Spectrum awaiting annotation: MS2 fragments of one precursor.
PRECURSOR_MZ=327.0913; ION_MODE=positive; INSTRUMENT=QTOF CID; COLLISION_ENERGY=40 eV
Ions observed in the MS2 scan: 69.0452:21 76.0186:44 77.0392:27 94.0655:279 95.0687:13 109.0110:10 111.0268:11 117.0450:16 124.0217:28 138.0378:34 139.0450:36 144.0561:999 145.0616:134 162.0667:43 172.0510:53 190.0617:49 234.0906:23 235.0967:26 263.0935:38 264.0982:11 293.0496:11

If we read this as [M+H]+, the neutral should be 327.0913 - 1.0073 = 326.0840 Da.
Formula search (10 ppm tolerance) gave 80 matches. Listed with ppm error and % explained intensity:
C16H14N4O2S +0.8 ppm, 99%
C11H17F2N2O5P -0.9 ppm, 99%
C13H15FN4O3S -2.7 ppm, 99%
C13H12F2N4O4 +4.2 ppm, 99%
C14H19N2O3PS -4.2 ppm, 98%
C16H14N4O2S or C13H12F2N4O4? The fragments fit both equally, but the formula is C16H14N4O2S (+0.8 ppm, RDBE 12).
Fragment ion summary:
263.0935 C15H11N4O+, loss of CH4OS
172.0510 C9H6N3O+, loss of C7H9NOS
144.0561 C8H6N3+, loss of C8H9NO2S
94.0655 C6H8N+, loss of C10H7N3O2S
76.0186 C5H2N+, loss of C11H13N3O2S
Fragment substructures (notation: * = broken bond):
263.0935 *c1ccccc1NC(=O)c1cc(-n2cccn2)ccn1
172.0510 *C(=O)c1cc(-n2cccn2)ccn1
144.0561 *c1cc(-n2cccn2)ccn1
94.0655 *Nc1ccccc1*
Final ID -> CS(=O)c1ccccc1NC(=O)c1cc(-n2cccn2)ccn1 | C16H14N4O2S
